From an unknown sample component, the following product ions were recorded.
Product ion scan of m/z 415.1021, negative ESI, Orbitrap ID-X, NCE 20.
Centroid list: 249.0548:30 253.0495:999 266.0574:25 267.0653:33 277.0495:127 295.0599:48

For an [M-H]- ion, the uncharged species has mass 415.1021 + 1.0073 = 416.1094 Da.
How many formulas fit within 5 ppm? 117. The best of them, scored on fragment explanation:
C22H21FO5S 0.0 ppm, 100%
C14H22F6O5S +0.4 ppm, 100%
C14H17FN6O8 +0.4 ppm, 100%
C20H23F3O2S2 +0.5 ppm, 100%
C21H20O9 -3.3 ppm, 100%
Parsimony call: C21H20O9 (-3.3 ppm, RDBE 12) beats C22H21FO5S, which covers the fragments equally but needs more heteroatom kinds.
Fragment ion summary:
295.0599 C17H11O5-, loss of C4H8O4
277.0495 C17H9O4-, loss of C4H10O5
267.0653 C16H11O4-, loss of C5H8O5
253.0495 C15H9O4-, loss of an anhydrohexose (C6H10O5)
249.0548 C16H9O3-, loss of C5H10O6
What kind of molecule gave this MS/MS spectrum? Anthracenes / Anthraquinones
Has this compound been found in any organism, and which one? Picramnia latifolia
Output: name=Chrysophanein; formula=C21H20O9; smiles=Cc1cc(OC2OC(CO)C(O)C(O)C2O)c2c(c1)C(=O)c1cccc(O)c1C2=O
